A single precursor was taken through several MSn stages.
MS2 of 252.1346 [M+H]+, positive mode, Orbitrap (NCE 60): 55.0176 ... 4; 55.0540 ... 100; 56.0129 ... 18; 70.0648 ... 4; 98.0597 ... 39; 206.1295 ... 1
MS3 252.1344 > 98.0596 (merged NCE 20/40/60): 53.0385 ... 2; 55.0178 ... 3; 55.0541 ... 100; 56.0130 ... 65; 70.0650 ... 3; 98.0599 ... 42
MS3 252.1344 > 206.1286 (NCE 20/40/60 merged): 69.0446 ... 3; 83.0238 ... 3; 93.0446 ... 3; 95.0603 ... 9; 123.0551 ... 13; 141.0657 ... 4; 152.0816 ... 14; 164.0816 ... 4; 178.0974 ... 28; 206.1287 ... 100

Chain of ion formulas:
C12H18N3O3+ -(C7H10N2O2)-> C5H8NO+
C12H18N3O3+ -(CH2O2)-> C11H16N3O+
Which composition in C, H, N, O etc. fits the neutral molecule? C12H17N3O3
Any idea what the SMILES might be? C1COCCC1c1nnc(C(=O)N2CCCC2)o1
